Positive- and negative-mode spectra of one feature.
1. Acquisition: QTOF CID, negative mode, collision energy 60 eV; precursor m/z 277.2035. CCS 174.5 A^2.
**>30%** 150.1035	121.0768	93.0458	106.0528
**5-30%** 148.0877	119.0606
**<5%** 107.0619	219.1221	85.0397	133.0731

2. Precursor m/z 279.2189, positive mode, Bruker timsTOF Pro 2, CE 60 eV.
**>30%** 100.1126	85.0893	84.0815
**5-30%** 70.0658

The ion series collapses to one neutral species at 278.2108 from 277.2035 as [M-H]-, 278.2116 from 279.2189 as [M+H]+.
Suggest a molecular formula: C15H26N4O
What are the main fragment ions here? from the [M+H]+ precursor, 100.1126 C6H14N+, 85.0893 C5H11N+, 84.0815 C5H10N+, 70.0658 C4H8N+
Proposed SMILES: CC(C)C(C(=O)N1CCC(c2c[nH]cn2)CC1)N(C)C
